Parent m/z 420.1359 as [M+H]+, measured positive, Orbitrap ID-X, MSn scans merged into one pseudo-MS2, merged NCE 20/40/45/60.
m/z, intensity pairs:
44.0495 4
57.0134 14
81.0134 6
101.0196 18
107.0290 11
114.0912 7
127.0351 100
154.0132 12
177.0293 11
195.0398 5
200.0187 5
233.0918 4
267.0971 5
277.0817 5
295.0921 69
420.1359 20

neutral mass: 419.1293
precursor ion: C20H20F2N3O5+
fragments: 177.0293 C8H5N2O3+; 114.0912 C6H12NO+; 107.0290 C7H4F+
formula: C20H19F2N3O5
rdbe: 12
name: Dolutegravir
smiles: CC1CCOC2Cn3cc(C(=O)NCc4ccc(F)cc4F)c(=O)c(O)c3C(=O)N12
